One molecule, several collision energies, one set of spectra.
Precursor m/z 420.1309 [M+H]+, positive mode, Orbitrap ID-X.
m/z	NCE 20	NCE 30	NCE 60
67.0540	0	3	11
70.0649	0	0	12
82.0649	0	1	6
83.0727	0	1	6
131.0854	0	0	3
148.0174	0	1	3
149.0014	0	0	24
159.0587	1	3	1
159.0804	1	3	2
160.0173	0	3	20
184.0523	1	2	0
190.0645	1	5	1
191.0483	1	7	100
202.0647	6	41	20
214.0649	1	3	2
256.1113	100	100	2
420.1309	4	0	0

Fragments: 256.1113 C11H18N3O2S+; 202.0647 C7H12N3O2S+; 160.0173 C4H6N3O2S+; 70.0649 C4H8N+; 67.0540 C5H7+
Formula: C16H20F3N5O3S
Smiles: CC(C)n1cnc(S(=O)(=O)N2CCC(Oc3nccc(C(F)(F)F)n3)CC2)c1
